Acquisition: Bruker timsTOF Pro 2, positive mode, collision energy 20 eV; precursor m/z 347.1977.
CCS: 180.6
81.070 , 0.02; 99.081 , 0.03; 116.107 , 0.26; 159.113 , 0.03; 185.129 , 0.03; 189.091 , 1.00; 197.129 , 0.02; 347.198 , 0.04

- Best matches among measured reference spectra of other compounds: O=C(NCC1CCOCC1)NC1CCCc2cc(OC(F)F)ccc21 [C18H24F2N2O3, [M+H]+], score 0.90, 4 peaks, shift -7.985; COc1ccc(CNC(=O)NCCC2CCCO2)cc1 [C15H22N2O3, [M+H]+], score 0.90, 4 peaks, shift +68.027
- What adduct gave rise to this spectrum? [M+H]+
- Which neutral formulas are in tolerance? C20H22N6 (-0.5 ppm), C19H26N2O4 (+3.4 ppm), C9H25ClF2N10 (-4.6 ppm), C16H30ClF3O2 (+5.1 ppm), C15H28FN4O2P (-8.6 ppm); 38 CHNOPSFCl formulas within 10 ppm
- Formula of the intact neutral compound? C19H26N2O4
- Note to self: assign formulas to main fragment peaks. 189.091 C12H13O2+, 116.107 C6H14NO+, 99.081 C6H11O+
- Which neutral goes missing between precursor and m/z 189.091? C7H14N2O2
- Any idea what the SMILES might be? C1(C)CC(NC(=O)NC(C)c2cc3cccc(OCC)c3o2)CCO1
